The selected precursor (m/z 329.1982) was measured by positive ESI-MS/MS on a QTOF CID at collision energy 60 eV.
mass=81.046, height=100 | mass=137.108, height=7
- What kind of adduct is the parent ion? [M+H]+
- Exact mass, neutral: 328.1899
- Give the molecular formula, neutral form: C18H24N4O2
- Ion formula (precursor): C18H25N4O2+
- SMILES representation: COCCc1ccc2oc(NCc3cnn(CC(C)C)c3)nc2c1
